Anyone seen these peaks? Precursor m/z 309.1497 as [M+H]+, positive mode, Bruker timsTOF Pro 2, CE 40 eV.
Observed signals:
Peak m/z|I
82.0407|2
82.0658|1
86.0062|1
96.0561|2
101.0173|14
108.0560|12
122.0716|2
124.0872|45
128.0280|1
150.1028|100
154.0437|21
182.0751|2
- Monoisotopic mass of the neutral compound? 308.1419
- Which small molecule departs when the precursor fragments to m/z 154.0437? C7H13N3O
- Formula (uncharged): C13H20N6OS
- Annotation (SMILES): c1(NC(C)c2nnc3n2CCCC3)nc(C(C)OC)ns1
